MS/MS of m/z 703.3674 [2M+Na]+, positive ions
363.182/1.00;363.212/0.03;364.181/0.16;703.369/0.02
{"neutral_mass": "340.1899", "formula": "C19H24N4O2", "instrument": "Bruker timsTOF Pro 2", "collision_energy": "20/40/60 eV combined", "ccs": "284.3"}
